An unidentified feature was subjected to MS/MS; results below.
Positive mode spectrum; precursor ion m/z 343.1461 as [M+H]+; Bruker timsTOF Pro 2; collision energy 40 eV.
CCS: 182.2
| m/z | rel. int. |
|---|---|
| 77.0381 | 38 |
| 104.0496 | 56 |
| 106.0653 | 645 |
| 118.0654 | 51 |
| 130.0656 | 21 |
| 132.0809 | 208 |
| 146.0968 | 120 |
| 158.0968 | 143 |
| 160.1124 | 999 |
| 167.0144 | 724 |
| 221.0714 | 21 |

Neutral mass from [M+H]+: 343.1461 - 1.0073 = 342.1388 Da.
Exam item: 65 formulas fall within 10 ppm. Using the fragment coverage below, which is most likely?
C19H19FN2O3 +2.5 ppm, 100%
C16H24Cl2N4 +3.0 ppm, 100%
C15H18N8S +3.8 ppm, 100%
C17H16F2N6 -4.8 ppm, 100%
Explained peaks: C19H19FN2O3 ties C16H24Cl2N4. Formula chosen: C19H19FN2O3 (+2.5 ppm, RDBE 11).
Explaining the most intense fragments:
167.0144 C8H4FO3+, loss of C11H16N2
160.1124 C11H14N+, loss of C8H6FNO3
158.0968 C11H12N+, loss of C8H8FNO3
132.0809 C9H10N+, loss of C10H10FNO3
106.0653 C7H8N+, loss of C12H12FNO3
Fragmentation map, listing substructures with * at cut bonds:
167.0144 *C(=O)c1ccc(C(=O)O)cc1F
160.1124 *CC1CCCN1c1ccccc1
158.0968 *CC1CCCN1c1ccccc1
132.0809 *CCCN(*)c1ccccc1
Structure: O=C(O)c1ccc(C(=O)NCC2CCCN2c2ccccc2)c(F)c1 (C19H19FN2O3).
